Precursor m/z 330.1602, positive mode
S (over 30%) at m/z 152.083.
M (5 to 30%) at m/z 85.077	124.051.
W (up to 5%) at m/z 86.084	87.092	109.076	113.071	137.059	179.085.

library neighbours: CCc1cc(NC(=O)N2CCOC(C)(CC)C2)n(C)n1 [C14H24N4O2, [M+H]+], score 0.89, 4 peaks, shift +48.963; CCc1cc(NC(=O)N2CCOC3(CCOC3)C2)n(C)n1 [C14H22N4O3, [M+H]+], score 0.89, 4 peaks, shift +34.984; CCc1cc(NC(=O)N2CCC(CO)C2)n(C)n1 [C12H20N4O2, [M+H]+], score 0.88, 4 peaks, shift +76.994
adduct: [M+H]+
formula: C13H23N5O3S
fragments: 152.083 C7H10N3O+, 124.051 C5H6N3O+, 86.084 C4H10N2+, 85.077 C4H9N2+
smiles: CCc1nn(C)cc1NC(=O)N1CCN(S(=O)(=O)CC)CC1
instrument: Bruker timsTOF Pro 2
collision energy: 40 eV
ccs: 174.8
